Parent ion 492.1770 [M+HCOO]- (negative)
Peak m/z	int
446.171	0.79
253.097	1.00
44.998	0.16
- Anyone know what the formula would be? C25H25N3O5
- Top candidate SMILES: c1(CNC(=O)Nc2ccc3c(c2)C(=O)N(CC)c2ccccc2O3)ccc(OC)c(OC)c1
- MS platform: Orbitrap ID-X
- CE: NCE 20
